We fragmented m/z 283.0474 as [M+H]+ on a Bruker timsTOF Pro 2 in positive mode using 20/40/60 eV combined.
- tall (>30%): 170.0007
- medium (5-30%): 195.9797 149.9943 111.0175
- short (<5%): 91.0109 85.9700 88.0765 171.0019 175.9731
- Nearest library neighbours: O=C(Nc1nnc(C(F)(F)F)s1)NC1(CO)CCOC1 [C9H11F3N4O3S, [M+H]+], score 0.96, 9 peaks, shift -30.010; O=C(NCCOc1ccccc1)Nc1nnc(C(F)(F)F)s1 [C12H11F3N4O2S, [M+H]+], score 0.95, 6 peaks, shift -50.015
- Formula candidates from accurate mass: C9H13F2N2O2PS (-0.8 ppm), C8H9F3N4O2S (+1.0 ppm), C7H8F2N4O6 (-3.8 ppm), C11H3FN8O (-4.5 ppm); 52 CHNOPSFCl formulas within 10 ppm
- Give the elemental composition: C8H9F3N4O2S
- Fragment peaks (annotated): 195.9797 C4HF3N3OS+; 88.0765 C4H10NO+
- Structure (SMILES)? O=C(Nc1nnc(C(F)(F)F)s1)NC1CC(O)C1
